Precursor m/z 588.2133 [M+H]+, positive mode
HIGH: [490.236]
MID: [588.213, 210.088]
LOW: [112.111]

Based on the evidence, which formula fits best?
C26H31FN7O6P
Note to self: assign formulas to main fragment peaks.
490.236 C26H29FN7O2+
What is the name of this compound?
Barasertib
2D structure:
[nH]1nc(Nc2ncnc3cc(OCCCN(CC)CCOP(=O)(O)O)ccc23)cc1CC(=O)Nc1cccc(F)c1
Instrument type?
Orbitrap ID-X
CE:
20% (normalized)
